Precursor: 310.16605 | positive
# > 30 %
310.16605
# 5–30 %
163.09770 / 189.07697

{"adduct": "[M+H]+", "neutral_mass": "309.1590", "formula": "C17H19N5O", "smiles": "CCc1nc2c(NC(=O)NCCc3ccccc3)cccn2n1", "name": "3-{2-ETHYL-[1,2,4]TRIAZOLO[1,5-A]PYRIDIN-8-YL}-1-(2-PHENYLETHYL)UREA", "instrument": "Orbitrap ID-X", "collision_energy": "15% (normalized)"}
